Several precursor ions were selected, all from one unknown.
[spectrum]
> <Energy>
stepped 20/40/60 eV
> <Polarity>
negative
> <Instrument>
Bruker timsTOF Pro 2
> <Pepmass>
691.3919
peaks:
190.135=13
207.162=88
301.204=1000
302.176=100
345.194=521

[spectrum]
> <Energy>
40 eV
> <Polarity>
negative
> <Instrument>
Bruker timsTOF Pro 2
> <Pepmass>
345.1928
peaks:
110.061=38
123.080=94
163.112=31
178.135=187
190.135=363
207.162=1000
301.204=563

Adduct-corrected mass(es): 346.1996 from 691.3919 as [2M-H]-; 346.2001 from 345.1928 as [M-H]-.
{"formula": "C18H26N4O3", "fragments": "from the [M-H]- precursor, 301.204 C17H25N4O-, 207.162 C11H19N4-, 190.135 C11H16N3-, 178.135 C10H16N3-, 110.061 C6H8NO-", "smiles": "CC(C)c1nc(CC2CCN(C(=O)C3(C(=O)O)CC=CC3)CC2)n[nH]1"}
